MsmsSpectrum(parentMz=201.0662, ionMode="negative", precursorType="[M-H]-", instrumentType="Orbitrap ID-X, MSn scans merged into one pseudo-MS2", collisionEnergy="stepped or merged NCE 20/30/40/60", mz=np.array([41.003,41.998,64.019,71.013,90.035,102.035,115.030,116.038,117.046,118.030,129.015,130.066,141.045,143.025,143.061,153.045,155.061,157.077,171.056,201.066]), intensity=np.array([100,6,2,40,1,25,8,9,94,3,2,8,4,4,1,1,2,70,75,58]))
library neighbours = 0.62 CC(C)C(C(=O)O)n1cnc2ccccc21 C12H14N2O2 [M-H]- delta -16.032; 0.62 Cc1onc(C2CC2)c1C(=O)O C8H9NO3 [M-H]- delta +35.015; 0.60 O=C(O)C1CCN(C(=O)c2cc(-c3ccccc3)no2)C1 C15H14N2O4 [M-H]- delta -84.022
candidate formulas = C6H11ClN6 (+0.5 ppm), C6H10F4N2O (+2.7 ppm), C11H10N2O2 (-3.7 ppm); 4 CHNOPSFCl formulas within 5 ppm
formula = C11H10N2O2
precursor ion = C11H9N2O2-
fragments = 171.056 C10H7N2O-, 157.077 C10H9N2-, 117.046 C7H5N2-, 71.013 C3H3O2-, 41.003 C2HO-
neutral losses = CH2O (formaldehyde) to 171.056, CO2 (carbon dioxide) to 157.077
smiles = N#Cc1ccccc1N1CC(C(=O)O)C1
name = 1-(2-Cyanophenyl)azetidine-3-carboxylic acid
